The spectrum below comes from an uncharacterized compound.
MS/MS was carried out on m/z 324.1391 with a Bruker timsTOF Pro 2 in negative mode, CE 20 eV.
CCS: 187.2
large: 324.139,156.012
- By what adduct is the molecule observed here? [M-H]-
- What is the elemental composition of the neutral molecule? C15H23N3O3S
- Write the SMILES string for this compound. COC(=O)c1csc(NC(=O)NCCN2CCC(C)CC2)c1
